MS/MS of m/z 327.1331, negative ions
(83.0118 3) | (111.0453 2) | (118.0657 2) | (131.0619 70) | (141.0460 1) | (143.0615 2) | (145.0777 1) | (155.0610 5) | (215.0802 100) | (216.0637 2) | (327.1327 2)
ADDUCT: [M-H]-
FORMULA: C16H19F3N2O2
NAME: 1-hydroxy-N-[2-(2,2,2-trifluoroethyl)-2,3-dihydro-1H-isoindol-4-yl]cyclopentane-1-carboxamide
SMILES: O=C(Nc1cccc2c1CN(CC(F)(F)F)C2)C1(O)CCCC1
INSTRUMENT: Bruker timsTOF Pro 2
COLLISION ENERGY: 40 eV
CCS: 176.6
